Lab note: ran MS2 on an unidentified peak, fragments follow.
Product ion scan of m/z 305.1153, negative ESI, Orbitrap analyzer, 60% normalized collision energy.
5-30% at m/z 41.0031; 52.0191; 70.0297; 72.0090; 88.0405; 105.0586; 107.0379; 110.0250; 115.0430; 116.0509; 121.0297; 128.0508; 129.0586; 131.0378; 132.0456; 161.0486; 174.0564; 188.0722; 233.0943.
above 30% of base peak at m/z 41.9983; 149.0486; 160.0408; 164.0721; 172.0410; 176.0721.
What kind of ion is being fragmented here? [M-H]-. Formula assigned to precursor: C15H17N2O5-. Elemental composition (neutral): C15H18N2O5. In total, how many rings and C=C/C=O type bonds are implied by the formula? 8. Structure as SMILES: COC(=O)c1ccc2c(c1)CCC(NC(=O)C(C)O)C(=O)N2.
